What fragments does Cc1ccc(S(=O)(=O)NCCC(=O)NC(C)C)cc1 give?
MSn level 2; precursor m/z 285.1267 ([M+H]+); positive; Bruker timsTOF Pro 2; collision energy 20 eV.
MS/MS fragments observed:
strong (>30%): 155.0170 [C7H7O2S+] 184.0433 [C8H10NO2S+]
medium (5-30%): 139.0218 [C7H7OS+] 186.0408 226.0542 [C10H12NO3S+] 285.1275 [C13H21N2O3S+]
weak (<5%): 91.0548 [C7H7+] 114.0917 [C6H12NO+] 193.0652 [C6H13N2O3S+] 225.0698 [C10H13N2O2S+] 267.1188 [C13H19N2O2S+]
